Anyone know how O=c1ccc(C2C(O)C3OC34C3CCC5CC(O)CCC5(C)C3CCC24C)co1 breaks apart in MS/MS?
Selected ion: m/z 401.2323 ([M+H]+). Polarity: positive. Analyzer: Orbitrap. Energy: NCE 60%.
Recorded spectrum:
119.0852:54 107.0851:78 105.0695:100 95.0852:50 93.0694:63 91.0539:53 81.0694:58 79.0538:62
